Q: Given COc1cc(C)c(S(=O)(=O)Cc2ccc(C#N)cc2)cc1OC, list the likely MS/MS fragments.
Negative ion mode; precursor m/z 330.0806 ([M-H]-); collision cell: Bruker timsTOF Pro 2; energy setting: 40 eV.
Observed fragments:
108.0218 [3], 116.0498 [36] <C8H6N->, 120.0213 [16], 135.0444 [53] <C8H7O2->, 136.0154 [16], 151.0399 [100], 166.9804 [3], 182.0048 [3], 193.0531 [7], 199.0063 [27] <C8H7O4S->, 208.0763 [17], 220.0399 [10], 221.0473 [20], 234.0558 [6], 235.0643 [21], 236.0717 [54], 250.0872 [6], 300.0321 [5] <C15H10NO4S->
